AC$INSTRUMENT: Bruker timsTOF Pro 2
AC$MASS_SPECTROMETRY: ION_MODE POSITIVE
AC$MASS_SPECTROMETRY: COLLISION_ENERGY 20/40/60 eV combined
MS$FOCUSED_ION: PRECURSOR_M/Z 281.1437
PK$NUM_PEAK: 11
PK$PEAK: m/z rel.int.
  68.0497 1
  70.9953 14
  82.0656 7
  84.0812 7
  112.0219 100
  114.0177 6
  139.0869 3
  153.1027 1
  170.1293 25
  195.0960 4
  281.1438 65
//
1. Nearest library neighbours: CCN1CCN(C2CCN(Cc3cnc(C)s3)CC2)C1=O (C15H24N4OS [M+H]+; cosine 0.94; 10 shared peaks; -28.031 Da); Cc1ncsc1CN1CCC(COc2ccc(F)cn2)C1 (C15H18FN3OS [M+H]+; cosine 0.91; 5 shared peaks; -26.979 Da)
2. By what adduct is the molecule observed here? [M+H]+
3. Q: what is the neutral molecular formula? C13H20N4OS
4. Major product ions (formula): 170.1293 C8H16N3O+; 112.0219 C5H6NS+; 84.0812 C5H10N+
5. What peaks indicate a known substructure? 84.0812 = tetrahydropyridinium (piperidine type)
6. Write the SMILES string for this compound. Cc1ncc(CN2CCC(N3CCNC3=O)CC2)s1
